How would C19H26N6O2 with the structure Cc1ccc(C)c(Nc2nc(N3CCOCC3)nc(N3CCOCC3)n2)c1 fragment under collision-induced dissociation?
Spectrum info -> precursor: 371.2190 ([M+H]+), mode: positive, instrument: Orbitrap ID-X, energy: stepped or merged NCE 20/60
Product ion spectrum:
371.219  100.0 = C19H27N6O2+
130.065  22.4
113.071  20.2
327.193  14.9 = C17H23N6O+
215.129  11.3
147.092  11.0
138.066  7.8
69.045  7.8
259.155  7.4
172.087  7.0
198.102  6.6
88.076  6.3 = C4H10NO+
